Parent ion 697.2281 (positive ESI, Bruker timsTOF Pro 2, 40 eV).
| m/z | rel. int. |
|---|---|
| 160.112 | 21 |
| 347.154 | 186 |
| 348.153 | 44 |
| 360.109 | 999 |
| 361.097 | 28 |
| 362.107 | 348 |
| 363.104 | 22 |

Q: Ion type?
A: [2M+Na]+
Q: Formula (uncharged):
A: C16H20ClN3O3
Q: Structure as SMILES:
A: c1(C)nn(C)c(OC)c1C(=O)NCc1ccc(Cl)cc1OCC
